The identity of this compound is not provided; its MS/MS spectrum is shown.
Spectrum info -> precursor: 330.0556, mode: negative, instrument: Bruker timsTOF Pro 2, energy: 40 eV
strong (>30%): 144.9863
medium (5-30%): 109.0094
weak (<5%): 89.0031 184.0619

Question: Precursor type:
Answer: [M-H]-
Question: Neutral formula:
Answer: C14H15ClFNO5
Question: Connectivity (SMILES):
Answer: O=C(O)C1CN(C(=O)CCOc2ccc(F)cc2Cl)CCO1
